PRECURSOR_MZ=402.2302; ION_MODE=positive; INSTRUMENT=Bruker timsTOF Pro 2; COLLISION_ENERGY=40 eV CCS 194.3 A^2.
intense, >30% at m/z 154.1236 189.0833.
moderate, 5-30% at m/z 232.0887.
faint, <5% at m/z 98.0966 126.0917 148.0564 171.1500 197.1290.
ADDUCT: [M+H]+
FORMULA: C21H28FN5O2
SMILES: Cn1ccnc1C(NC(=O)NCCCN1CCCCCC1=O)c1cccc(F)c1
